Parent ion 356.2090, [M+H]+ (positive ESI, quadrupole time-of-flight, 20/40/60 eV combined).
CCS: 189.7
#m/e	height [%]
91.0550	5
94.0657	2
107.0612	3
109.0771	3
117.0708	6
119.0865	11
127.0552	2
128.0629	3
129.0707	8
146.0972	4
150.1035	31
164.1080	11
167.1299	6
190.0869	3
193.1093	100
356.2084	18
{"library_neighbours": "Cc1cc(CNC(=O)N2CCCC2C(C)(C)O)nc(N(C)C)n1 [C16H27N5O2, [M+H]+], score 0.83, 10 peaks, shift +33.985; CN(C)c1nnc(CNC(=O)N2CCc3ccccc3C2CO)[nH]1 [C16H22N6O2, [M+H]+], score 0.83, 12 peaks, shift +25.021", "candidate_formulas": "C11H27ClFN9O (+1.7 ppm), C19H25N5O2 (+2.5 ppm), C15H33NO6S (-3.2 ppm), C13H27F2N5O4 (-3.9 ppm), C24H25N3 (-8.8 ppm); 32 CHNOPSFCl formulas within 10 ppm", "formula": "C19H25N5O2", "diagnostic_ions": "91.0550 = benzyl/tropylium", "smiles": "Cc1cc(CNC(=O)N2CCc3ccccc3C2CO)nc(N(C)C)n1"}
